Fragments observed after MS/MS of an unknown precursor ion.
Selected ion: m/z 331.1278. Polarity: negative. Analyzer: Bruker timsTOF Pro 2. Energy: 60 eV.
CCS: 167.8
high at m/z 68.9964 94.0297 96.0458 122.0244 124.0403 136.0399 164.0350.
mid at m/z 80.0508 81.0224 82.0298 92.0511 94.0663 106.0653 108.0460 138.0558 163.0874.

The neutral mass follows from [M-H]- as 331.1278 + 1.0073 = 332.1351 Da.
formula_candidates=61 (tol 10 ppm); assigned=C15H19F3N2O3; error=+0.9 ppm; rdbe=6
Diagnostic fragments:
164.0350 C8H6NO3-, loss of C7H12F3N
124.0403 C6H6NO2-, loss of C9H12F3NO
122.0244 C6H4NO2-, loss of C9H14F3NO
96.0458 C5H6NO-, loss of C10H12F3NO2
94.0297 C5H4NO-, loss of C10H14F3NO2
Annotated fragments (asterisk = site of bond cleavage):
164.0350 *C(=O)Cn1c(C)cc(O)cc1=O
124.0403 *n1c(C)cc(O)cc1=O
122.0244 *n1c(C)cc(O)cc1=O
The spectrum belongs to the C15H19F3N2O3 compound Cc1cc(O)cc(=O)n1CC(=O)NC(C1CCCC1)C(F)(F)F.
The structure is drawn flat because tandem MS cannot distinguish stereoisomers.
